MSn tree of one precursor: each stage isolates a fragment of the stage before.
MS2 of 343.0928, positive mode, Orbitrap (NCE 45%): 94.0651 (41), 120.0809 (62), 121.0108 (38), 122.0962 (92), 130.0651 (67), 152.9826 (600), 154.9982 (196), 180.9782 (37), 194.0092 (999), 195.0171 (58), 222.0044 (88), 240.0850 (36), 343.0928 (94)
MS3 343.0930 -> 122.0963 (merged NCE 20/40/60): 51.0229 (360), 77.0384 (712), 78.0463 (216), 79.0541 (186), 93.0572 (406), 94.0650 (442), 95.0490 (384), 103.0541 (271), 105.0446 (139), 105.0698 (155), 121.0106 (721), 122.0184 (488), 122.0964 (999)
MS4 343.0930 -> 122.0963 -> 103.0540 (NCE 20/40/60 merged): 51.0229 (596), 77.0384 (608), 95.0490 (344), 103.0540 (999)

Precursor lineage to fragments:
C18H19N2OS2+ -(C10H7NOS2)-> C8H12N+ -(H5N)-> C8H7+
Q: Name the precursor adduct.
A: [M+H]+
Q: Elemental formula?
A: C18H18N2OS2
Q: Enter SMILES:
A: CCc1ccccc1NC(=O)Cc1sc(C)nc1-c1cccs1
